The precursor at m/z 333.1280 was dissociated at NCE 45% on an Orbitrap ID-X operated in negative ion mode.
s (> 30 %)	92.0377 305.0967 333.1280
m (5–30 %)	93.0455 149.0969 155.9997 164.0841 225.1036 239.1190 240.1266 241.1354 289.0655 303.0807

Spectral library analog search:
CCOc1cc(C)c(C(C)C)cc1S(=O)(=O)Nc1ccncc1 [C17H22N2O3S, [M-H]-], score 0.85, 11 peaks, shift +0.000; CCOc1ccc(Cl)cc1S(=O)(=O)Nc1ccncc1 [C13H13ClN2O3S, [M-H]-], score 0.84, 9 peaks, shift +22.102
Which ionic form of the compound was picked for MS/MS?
[M-H]-
Neutral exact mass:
334.1351
From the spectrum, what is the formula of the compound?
C17H22N2O3S
Functional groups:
sulfonamide; benzene ring; pyridine
What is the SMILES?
CCOc1ccc(C(C)(C)C)cc1S(=O)(=O)Nc1ccncc1
